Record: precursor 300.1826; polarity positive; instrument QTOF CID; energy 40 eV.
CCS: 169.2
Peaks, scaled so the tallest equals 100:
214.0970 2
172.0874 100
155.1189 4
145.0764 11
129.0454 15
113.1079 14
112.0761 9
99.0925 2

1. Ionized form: [M+H]+
2. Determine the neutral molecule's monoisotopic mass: 299.1746
3. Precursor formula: C16H22N5O+
4. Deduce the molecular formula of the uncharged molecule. C16H21N5O
5. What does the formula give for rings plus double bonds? 9
6. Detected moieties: amide, tertiary amine, aniline nitrogen, benzene ring, piperazine
7. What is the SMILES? CC(=O)N1CCN(CCNc2cnc3ccccc3n2)CC1
8. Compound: 1-(4-{2-[(quinoxalin-2-yl)amino]ethyl}piperazin-1-yl)ethan-1-one
